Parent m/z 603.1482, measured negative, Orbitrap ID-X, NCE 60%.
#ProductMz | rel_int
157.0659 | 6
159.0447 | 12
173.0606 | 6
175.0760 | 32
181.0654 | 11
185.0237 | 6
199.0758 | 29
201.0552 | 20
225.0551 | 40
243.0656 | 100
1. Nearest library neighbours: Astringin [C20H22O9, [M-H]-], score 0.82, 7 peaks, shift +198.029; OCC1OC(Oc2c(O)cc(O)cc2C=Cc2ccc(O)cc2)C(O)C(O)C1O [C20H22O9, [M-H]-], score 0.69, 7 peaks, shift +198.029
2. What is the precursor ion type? [M+Cl]-
3. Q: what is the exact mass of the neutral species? 568.1792
4. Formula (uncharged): C26H32O14
5. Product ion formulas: 243.0656 C14H11O4-, 225.0551 C14H9O3-, 201.0552 C12H9O3-, 199.0758 C13H11O2-, 159.0447 C10H7O2-
6. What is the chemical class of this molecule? Stilbene glycosides
7. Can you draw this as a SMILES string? OC1C(O)C(CO)OC(Oc2ccc(C=Cc3cc(O)cc(OC4OC(CO)C(O)C(O)C4O)c3)c(O)c2)C1O
8. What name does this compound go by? Mulberroside A
9. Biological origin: Morus alba, Morus nigra, Morus lhou
